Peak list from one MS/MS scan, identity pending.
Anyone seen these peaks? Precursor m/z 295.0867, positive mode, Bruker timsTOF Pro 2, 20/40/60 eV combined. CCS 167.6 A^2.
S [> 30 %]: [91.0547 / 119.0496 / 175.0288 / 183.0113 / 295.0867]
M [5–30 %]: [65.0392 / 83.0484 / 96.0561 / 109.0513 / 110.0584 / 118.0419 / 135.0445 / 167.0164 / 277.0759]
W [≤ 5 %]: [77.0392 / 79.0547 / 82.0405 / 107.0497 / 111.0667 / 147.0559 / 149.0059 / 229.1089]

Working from [M+H]+: M = 295.0867 - 1.0073 = 294.0794 Da.
With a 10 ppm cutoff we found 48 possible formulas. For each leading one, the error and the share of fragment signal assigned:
C10H8F2N8O +1.7 ppm, 99%
C12H14N4O3S +2.6 ppm, 100%
C17H11FN2O2 -3.5 ppm, 99%
C7H15ClN8OS +5.5 ppm, 100%
Tied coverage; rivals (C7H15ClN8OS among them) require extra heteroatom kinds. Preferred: C12H14N4O3S, +2.6 ppm, RDBE 8.
How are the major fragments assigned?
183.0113 C8H7O3S+, loss of C4H8N4
167.0164 C8H7O2S+, loss of C4H8N4O
119.0496 C8H7O+, loss of C4H8N4O2S
96.0561 C4H6N3+, loss of C8H9NO3S
91.0547 C7H7+, loss of C5H8N4O3S; benzyl/tropylium
Structural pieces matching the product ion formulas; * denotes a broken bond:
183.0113 *S(=O)(=O)c1cccc2c1OCC2
119.0496 *c1cccc2c1OCC2
96.0561 *CCc1ncn[nH]1
Annotation: N(CCc1ncn[nH]1)S(=O)(=O)c1cccc2c1OCC2, C12H14N4O3S
